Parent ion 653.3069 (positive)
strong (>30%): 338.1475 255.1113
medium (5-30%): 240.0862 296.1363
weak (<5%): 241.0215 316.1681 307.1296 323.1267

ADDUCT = [2M+Na]+
FORMULA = C17H21N3O3
PRECURSOR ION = C34H42N6NaO6+
SMILES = COc1ccc(C(=O)N2CCCC2)cc1NCc1cc(C)on1
INSTRUMENT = Bruker timsTOF Pro 2
COLLISION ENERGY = 40 eV
CCS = 252.1
